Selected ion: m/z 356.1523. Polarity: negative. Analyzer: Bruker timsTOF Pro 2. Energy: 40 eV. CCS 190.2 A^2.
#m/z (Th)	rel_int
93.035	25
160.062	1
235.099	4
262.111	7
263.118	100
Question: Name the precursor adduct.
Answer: [M-H]-
Question: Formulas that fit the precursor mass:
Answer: C13H21ClFN9 (+0.9 ppm), C18H20FN5O2 (-1.5 ppm), C21H19N5O (+1.7 ppm), C10H21F2N7O5 (+6.6 ppm); 53 CHNOPSFCl formulas within 10 ppm
Question: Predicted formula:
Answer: C21H19N5O
Question: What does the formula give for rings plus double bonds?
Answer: 15
Question: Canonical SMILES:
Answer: c1ccc(OCc2cccc(CNc3cncc(-n4cccn4)n3)c2)cc1
